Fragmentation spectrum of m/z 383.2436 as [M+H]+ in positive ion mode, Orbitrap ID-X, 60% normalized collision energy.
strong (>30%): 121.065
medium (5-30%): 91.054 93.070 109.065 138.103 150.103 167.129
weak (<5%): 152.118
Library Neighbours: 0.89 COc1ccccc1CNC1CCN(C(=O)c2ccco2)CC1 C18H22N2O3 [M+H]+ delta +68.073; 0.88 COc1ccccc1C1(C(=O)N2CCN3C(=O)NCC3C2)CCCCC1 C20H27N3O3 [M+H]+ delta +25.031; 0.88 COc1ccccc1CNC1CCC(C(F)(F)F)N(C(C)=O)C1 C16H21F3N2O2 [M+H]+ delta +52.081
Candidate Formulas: C22H30N4O2 (-1.4 ppm), C19H36F2O3S (+2.6 ppm), C19H31FN4O3 (-4.4 ppm), C20H29F3N4 (+4.9 ppm); 22 CHNOPSFCl formulas within 5 ppm
Formula: C22H30N4O2
Fragments: 150.103 C8H12N3+; 121.065 C8H9O+; 91.054 C7H7+
Smiles: COc1ccccc1C1(C(=O)NCc2nnc3n2CCCCC3)CCCCC1
